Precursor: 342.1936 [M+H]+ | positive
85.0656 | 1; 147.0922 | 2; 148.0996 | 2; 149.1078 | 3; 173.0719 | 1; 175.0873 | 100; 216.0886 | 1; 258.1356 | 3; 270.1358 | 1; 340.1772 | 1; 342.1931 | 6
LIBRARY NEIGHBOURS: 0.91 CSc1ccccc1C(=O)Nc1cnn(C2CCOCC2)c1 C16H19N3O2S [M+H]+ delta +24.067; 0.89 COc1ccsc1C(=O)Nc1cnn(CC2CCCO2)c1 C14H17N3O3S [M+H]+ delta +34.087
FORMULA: C18H23N5O2
GROUPS: amide; pyridine; pyrrolidine; pyrazole
SMILES: O=C(Nc1cnn(CC2CCCO2)c1)c1ccc(N2CCCC2)nc1
INSTRUMENT: Bruker timsTOF Pro 2
COLLISION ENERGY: 40 eV
CCS: 182.5
